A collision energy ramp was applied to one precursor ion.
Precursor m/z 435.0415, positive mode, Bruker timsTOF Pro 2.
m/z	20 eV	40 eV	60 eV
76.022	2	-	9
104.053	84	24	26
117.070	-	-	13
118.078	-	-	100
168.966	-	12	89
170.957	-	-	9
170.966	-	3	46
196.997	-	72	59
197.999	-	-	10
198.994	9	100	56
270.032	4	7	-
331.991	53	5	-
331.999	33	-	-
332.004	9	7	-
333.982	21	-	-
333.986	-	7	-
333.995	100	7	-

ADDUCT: [M+H]+
FRAGMENTS: 196.997 C9H10Br+; 118.078 C9H10+; 117.070 C9H9+; 104.053 C4H10NS+
FORMULA: C16H23BrN2O3S2
NAME: 2-(3-bromophenyl)-2-methyl-N-[2-(thiomorpholine-4-sulfonyl)ethyl]propanamide
SMILES: CC(C)(C(=O)NCCS(=O)(=O)N1CCSCC1)c1cccc(Br)c1
